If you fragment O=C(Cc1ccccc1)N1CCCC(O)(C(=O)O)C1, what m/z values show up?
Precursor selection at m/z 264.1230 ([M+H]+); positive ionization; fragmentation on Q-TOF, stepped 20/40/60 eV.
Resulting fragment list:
82.066	8
84.081	2
91.055	89
100.076	25
110.061	6
128.071	20
146.082	100
218.118	9
264.124	24
